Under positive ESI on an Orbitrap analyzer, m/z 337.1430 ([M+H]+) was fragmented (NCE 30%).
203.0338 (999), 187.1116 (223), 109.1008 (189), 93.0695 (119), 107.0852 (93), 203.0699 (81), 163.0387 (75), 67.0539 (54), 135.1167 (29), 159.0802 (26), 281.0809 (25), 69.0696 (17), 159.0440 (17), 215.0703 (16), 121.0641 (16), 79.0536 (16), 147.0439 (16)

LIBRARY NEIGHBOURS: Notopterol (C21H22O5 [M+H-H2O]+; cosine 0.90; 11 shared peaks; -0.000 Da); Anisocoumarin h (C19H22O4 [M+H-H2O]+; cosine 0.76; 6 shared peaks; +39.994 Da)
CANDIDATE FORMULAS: C21H20O4 (-1.3 ppm), C22H21FS (+2.7 ppm), C14H17F5N4 (-4.8 ppm); 32 CHNOPSFCl formulas within 5 ppm
FORMULA: C21H20O4
NP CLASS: Shikimates and Phenylpropanoids > Coumarins
SMILES: C=C(C)C=CCC(C)=CCOc1c2ccoc2cc2oc(=O)ccc12
NAME: Anhydronotoptol
MAIN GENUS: Hansenia
